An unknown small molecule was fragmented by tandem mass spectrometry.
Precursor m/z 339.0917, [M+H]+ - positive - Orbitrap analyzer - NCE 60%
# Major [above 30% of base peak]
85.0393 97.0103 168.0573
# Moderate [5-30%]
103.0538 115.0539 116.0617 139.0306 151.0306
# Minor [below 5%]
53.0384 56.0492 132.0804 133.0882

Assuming [M+H]+, what neutral mass results? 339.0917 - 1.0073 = 338.0844 Da.
Entry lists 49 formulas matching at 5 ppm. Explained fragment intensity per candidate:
C9H16ClFN8OS +1.2 ppm, 100%
C9H15F5N4O2S +2.5 ppm, 91%
C16H19ClN2O2S -3.4 ppm, 100%
Equal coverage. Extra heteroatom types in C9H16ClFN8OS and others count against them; C16H19ClN2O2S stands (-3.4 ppm, RDBE 8).
Top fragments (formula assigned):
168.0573 C9H11ClN+, loss of C7H9NO2S
139.0306 C8H8Cl+, loss of C8H12N2O2S
116.0617 C9H8+, loss of C7H12ClN2O2S
97.0103 C5H5S+, loss of C11H15ClN2O2
85.0393 C3H5N2O+, loss of C13H15ClOS
Which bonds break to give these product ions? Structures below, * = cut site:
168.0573 *NCC(*)(C)c1cccc(Cl)c1
139.0306 *C(*)(C)c1cccc(Cl)c1
97.0103 *Cc1cccs1
85.0393 *CNC(=O)NC*
Final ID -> COC(C)(CNC(=O)NCc1cccs1)c1cccc(Cl)c1 | C16H19ClN2O2S
